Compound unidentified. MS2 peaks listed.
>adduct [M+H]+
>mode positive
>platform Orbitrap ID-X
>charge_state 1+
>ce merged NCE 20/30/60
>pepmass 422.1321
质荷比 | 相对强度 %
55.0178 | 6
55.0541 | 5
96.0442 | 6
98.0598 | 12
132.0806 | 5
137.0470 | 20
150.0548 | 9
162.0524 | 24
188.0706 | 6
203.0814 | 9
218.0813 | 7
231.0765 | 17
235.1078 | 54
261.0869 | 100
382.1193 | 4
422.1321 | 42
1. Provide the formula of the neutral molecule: C20H18F3N3O4
2. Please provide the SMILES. O=C(NCC1CC(=O)N(c2ccc3c(c2)OCO3)C1)Nc1cccc(C(F)(F)F)c1
